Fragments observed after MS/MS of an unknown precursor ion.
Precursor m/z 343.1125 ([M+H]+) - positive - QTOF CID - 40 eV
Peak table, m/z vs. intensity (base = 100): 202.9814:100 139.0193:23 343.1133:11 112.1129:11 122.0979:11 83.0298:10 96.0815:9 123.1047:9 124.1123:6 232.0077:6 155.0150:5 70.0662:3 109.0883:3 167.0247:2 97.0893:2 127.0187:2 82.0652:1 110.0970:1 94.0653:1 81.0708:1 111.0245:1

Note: [M+H]+ assumed; M = 343.1125 - 1.0073 = 342.1052 Da.
Only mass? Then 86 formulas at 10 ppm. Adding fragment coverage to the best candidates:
C15H19FN2O4S +0.8 ppm, 96%
C18H16ClFN4 +1.4 ppm, 90%
C13H21F3N2OS2 +1.4 ppm, 81%
C11H24ClN4O2PS +1.8 ppm, 85%
C11H18N8OS2 +2.1 ppm, 74%
Looks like C15H19FN2O4S is the answer: fragments fit, +0.8 ppm, RDBE 7.
Annotated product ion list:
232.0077 C8H7FNO4S+, loss of C7H13N
202.9814 C7H4FO4S+, loss of C8H16N2
139.0193 C7H4FO2+, loss of C8H16N2O2S
124.1123 C8H14N+, loss of C7H6FNO4S
123.1047 C8H13N+, loss of C7H7FNO4S
112.1129 C7H14N+, loss of C8H6FNO4S
96.0815 C6H10N+, loss of C9H10FNO4S
70.0662 C4H8N+, loss of C11H12FNO4S
The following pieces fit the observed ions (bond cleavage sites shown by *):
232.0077 *CN(*)S(=O)(=O)c1ccc(C(=O)O)cc1F
202.9814 *S(=O)(=O)c1ccc(C(=O)O)cc1F
139.0193 *c1ccc(C(=O)O)cc1F
124.1123 *CCC1(*)CCN(C)CC1
Our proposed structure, CN1CCC2(CC1)CCN2S(=O)(=O)c1ccc(C(=O)O)cc1F, matches the formula C15H19FN2O4S.
